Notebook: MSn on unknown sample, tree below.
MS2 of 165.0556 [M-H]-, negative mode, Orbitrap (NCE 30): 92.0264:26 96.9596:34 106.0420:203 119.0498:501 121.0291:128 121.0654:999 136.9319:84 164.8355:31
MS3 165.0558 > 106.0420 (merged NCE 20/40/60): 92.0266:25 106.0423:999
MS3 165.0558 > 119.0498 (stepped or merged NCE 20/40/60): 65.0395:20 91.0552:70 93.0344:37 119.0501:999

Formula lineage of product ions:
C9H9O3- -(C2H3O2)-> C7H6O-
C9H9O3- -(CH2O2)-> C8H7O-
Q: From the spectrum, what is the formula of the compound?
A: C9H10O3
Q: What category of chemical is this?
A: Phenylpropanoids and polyketides > Phenylpropanoic acids
Q: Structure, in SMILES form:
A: O=C(O)CCc1cccc(O)c1
